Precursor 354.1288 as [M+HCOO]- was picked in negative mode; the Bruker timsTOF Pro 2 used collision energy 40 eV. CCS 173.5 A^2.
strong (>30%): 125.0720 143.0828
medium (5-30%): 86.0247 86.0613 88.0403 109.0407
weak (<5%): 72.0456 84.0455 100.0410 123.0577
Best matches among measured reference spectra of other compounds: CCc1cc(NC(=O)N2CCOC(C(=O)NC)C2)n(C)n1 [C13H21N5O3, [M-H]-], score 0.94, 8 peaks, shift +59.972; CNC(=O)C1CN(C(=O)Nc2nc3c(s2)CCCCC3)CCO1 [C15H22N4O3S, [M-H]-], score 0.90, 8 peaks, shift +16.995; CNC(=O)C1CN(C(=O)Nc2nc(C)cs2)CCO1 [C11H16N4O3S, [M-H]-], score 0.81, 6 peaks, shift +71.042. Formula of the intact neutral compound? C12H18F3N3O3. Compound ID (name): N2-methyl-N4-{[1-(trifluoromethyl)cyclopropyl]methyl}morpholine-2,4-dicarboxamide. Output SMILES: CNC(=O)C1CN(C(=O)NCC2(C(F)(F)F)CC2)CCO1.
